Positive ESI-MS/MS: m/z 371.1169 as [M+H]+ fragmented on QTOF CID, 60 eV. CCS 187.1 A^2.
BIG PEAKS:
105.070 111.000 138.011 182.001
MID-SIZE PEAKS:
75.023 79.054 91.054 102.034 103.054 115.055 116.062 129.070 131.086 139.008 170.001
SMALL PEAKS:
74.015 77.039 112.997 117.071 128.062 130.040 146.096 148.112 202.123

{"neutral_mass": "370.1084", "precursor_ion": "C20H20ClN2O3+", "fragments": "182.001 C8H5ClNO2+; 138.011 C7H5ClN+; 105.070 C8H9+", "diagnostic_ions": "91.054 = benzyl/tropylium", "formula": "C20H19ClN2O3", "rdbe": "12", "groups": "amide; benzene ring; aryl chloride", "smiles": "C1Cc2ccccc2CN(C(=O)CCn2c(=O)oc3cc(Cl)ccc32)C1"}
